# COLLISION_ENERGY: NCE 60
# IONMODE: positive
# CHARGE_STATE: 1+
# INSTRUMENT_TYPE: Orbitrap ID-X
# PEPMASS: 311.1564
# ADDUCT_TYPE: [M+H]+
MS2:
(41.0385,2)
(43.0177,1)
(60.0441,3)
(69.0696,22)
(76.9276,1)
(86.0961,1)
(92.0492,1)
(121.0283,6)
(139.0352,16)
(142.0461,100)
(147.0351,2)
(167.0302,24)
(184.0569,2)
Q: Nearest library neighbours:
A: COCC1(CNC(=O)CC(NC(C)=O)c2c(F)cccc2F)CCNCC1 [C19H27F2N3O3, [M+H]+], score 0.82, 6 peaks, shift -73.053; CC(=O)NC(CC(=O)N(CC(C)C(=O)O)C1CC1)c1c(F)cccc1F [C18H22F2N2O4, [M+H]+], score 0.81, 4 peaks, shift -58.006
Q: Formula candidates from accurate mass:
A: C16H20F2N2O2 (-0.5 ppm), C12H27N2O3PS (+3.6 ppm), C11H20F6N2O (+3.7 ppm), C19H22N2S (-4.0 ppm), C9H17F3N8O (+4.5 ppm); 16 CHNOPSFCl formulas within 5 ppm
Q: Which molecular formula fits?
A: C16H20F2N2O2
Q: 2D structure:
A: CC(=O)NC(CC(=O)NC1CCCC1)c1c(F)cccc1F
